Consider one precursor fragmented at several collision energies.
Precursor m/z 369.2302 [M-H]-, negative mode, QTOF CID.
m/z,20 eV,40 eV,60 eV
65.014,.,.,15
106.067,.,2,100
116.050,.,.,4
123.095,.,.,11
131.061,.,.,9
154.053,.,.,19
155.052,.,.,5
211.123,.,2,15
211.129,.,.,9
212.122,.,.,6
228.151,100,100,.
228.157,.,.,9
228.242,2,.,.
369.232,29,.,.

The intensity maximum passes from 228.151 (C14H18N3-) at low energy to 106.067 (C7H8N-) at high energy.
Dominant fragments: 228.151 C14H18N3-; 211.123 C14H15N2-; 154.053 C10H6N2-; 106.067 C7H8N-; 65.014 C3HN2-. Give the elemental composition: C21H30N4O2. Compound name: 3-[3-tert-butyl-1-(2-methylphenyl)-1H-pyrazol-5-yl]-1-[(3-hydroxycyclopentyl)methyl]urea. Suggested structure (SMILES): Cc1ccccc1-n1nc(C(C)(C)C)cc1NC(=O)NCC1CCC(O)C1.
